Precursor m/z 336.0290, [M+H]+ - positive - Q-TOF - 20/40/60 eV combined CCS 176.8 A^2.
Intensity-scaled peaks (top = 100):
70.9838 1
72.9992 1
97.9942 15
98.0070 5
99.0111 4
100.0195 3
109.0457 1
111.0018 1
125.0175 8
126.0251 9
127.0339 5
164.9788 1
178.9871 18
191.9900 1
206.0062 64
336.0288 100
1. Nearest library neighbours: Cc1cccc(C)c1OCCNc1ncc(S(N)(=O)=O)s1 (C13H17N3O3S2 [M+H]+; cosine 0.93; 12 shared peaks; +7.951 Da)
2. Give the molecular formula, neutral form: C11H11F2N3O3S2
3. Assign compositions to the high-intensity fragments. 126.0251 C5H6N2S+
4. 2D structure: NS(=O)(=O)c1cnc(NCCOc2ccc(F)c(F)c2)s1
